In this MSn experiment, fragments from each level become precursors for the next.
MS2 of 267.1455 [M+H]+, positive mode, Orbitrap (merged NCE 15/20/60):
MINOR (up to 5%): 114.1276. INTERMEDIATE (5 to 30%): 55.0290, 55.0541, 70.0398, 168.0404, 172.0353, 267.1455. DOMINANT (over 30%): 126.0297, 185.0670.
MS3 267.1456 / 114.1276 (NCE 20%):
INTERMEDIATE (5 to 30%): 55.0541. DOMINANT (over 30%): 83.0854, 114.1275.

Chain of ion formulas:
C12H19N4O3+, minus C5H3N3O3 gives C7H16N+
formula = C12H18N4O3
smiles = CN(C(=O)c1[nH]c(=O)[nH]c(=O)c1N)C1CCCCC1
